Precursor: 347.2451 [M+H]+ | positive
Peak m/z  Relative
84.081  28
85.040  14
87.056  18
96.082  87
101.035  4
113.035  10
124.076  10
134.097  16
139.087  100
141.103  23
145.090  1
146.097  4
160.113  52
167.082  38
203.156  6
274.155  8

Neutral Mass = 346.2369
Formula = C19H30N4O2
Diagnostic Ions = 84.081 = tetrahydropyridinium (piperidine type)
Smiles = Cc1ccc(NC2CCN(CC(=O)NC(=O)NC(C)(C)C)CC2)cc1
Instrument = Bruker timsTOF Pro 2
Collision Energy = 40 eV
Ccs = 198.4
